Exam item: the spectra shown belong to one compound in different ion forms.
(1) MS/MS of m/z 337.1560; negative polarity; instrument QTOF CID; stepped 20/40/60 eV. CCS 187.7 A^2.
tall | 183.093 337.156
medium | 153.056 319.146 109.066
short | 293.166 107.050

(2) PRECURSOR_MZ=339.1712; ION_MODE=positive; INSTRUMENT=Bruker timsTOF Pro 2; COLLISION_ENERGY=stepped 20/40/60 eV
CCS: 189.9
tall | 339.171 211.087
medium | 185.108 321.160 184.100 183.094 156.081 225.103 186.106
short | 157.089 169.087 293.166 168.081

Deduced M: 338.1633 from 337.1560 as [M-H]-, 338.1639 from 339.1712 as [M+H]+.
Best-fit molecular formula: C20H22N2O3. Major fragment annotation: from the [M-H]- precursor, 319.146 C20H19N2O2-; 293.166 C19H21N2O-; 183.093 C12H11N2-; 153.056 C8H9O3-; 109.066 C7H9O-. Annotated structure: Cc1ccc(-c2ccncc2)cc1NC(=O)CC1(C(=O)O)CCCC1.
